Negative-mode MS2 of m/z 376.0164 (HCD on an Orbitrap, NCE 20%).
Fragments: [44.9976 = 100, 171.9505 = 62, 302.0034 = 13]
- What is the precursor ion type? [M+HCOO]-
- Determine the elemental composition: C12H10BrN7
- What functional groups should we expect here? pyridine; pyrimidine; aryl bromide
- Structure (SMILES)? Brc1cnc(NCc2cn(-c3ccncc3)nn2)nc1
